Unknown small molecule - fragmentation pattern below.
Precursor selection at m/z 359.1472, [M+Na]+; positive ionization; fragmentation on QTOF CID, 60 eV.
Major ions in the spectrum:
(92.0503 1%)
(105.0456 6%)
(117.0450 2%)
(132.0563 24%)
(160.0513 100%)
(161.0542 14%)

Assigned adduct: [M+Na]+. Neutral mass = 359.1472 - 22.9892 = 336.1580 Da.
43 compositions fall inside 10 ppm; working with C19H20N4O2 (-1.9 ppm; RDBE 12).
Fragment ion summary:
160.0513 C8H6N3O+, loss of C11H14NNaO
132.0563 C7H6N3+, loss of C12H14NNaO2
105.0456 C6H5N2+, loss of C13H15N2NaO2
What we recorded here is N-(1-cyclopentyl-1H-1,3-benzodiazol-2-yl)-5-cyclopropyl-1,2-oxazole-3-carboxamide, with formula C19H20N4O2 and SMILES n1oc(C2CC2)cc1C(=O)Nc1nc2ccccc2n1C1CCCC1.
